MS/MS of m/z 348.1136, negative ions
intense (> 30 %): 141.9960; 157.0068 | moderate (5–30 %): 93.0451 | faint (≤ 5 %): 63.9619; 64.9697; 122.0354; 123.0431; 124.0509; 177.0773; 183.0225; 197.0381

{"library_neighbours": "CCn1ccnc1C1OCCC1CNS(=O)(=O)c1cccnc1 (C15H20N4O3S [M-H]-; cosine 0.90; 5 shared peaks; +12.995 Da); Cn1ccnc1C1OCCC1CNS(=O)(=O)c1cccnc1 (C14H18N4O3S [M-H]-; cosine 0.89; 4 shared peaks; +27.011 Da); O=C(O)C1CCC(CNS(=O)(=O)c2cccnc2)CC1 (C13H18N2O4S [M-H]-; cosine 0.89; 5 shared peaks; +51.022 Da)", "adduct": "[M-H]-", "formula": "C15H19N5O3S", "name": "N-[1-(3-ETHOXYPYRAZIN-2-YL)PYRROLIDIN-3-YL]PYRIDINE-3-SULFONAMIDE", "smiles": "CCOc1nccnc1N1CCC(NS(=O)(=O)c2cccnc2)C1", "instrument": "Orbitrap ID-X", "collision_energy": "NCE 60%"}
